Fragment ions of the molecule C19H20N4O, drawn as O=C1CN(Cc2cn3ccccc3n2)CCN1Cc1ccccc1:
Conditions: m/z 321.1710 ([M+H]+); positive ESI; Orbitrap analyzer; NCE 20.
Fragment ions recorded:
131.0603 ... 100, 133.0760 ... 3, 148.0756 ... 10, 148.1123 ... 2, 161.0960 ... 4, 174.1025 ... 2, 175.1230 ... 2, 178.1231 ... 3, 188.1178 ... 3, 202.1213 ... 3, 293.1765 ... 36, 321.1710 ... 99
